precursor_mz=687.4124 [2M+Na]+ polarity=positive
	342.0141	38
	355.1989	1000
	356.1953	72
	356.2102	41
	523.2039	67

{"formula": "C19H28N2O3", "precursor_ion": "C38H56N4NaO6+", "fragments": "355.1989 C19H28N2NaO3+", "instrument": "Bruker timsTOF Pro 2", "collision_energy": "40 eV"}
